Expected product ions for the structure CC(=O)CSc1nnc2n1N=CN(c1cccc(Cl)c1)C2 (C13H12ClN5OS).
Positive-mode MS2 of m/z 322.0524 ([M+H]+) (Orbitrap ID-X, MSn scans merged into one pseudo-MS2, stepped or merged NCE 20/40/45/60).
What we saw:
71.9901 8, 152.0134 9, 192.0321 14, 234.0541 12 C10H9ClN5+, 236.0044 13 C10H7ClN3S+, 265.0184 18, 266.0262 16 C10H9ClN5S+, 322.0522 100 C13H13ClN5OS+
